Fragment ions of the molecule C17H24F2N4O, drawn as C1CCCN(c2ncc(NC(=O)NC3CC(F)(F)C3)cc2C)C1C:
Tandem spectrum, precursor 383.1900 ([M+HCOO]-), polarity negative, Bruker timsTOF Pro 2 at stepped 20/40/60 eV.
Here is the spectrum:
(66.0345, 2) [C4H4N-]
(86.0406, 4) [C4H5FN-]
(121.0648, 8)
(147.0801, 16)
(204.1507, 98) [C12H18N3-]
(297.1710, 3) [C17H21N4O-]
(317.1779, 19) [C17H22FN4O-]
(337.1850, 100) [C17H23F2N4O-]
Collision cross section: 199.2
